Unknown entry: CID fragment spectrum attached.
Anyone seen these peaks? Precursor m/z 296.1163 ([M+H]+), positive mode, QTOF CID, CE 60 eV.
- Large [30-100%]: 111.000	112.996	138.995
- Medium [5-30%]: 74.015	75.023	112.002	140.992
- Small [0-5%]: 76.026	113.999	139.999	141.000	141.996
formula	C14H18ClN3O2
smiles	CCNC(=O)N1CCN(C(=O)c2ccccc2Cl)CC1
